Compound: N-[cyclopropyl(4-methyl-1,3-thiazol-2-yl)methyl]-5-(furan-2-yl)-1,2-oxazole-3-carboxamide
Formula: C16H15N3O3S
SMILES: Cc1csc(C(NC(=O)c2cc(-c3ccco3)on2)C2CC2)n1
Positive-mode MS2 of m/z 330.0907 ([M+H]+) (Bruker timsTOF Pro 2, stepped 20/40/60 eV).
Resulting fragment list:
mz:112.022 ab:0.06
mz:113.029 ab:0.03
mz:118.065 ab:0.02
mz:119.073 ab:0.03
mz:137.030 ab:0.33
mz:150.038 ab:0.29
mz:152.053 ab:1.00
mz:154.050 ab:0.05
mz:330.091 ab:0.02
Ion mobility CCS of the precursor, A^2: 178.3
